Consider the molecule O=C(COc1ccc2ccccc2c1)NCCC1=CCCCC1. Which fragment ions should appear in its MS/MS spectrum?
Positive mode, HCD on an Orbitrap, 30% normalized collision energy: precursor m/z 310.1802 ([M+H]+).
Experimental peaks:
Abundant [30-100%]	67.0540; 109.1010; 145.0646; 157.0646; 185.0596; 202.0861
Less abundant [5-30%]	214.0862; 310.1798
